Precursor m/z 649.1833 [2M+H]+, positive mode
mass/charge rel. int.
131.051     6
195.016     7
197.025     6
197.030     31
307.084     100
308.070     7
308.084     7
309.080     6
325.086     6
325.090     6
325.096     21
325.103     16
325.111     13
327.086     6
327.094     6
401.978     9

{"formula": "C13H16N4O4S", "groups": "carboxylic acid; sulfonamide; benzene ring", "smiles": "Cc1cc(C)c(S(=O)(=O)Nc2nnn(C)c2C)cc1C(=O)O", "instrument": "Bruker timsTOF Pro 2", "collision_energy": "20/40/60 eV combined"}
